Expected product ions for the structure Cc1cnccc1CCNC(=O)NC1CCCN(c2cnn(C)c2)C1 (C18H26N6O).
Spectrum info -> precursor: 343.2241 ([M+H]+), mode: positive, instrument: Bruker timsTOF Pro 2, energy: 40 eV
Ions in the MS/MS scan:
big peaks, 30-100%: 120.0813 164.1184
mid-size peaks, 5-30%: 108.0563 136.0869
small peaks, 0-5%: 95.0612 108.0812 207.1244
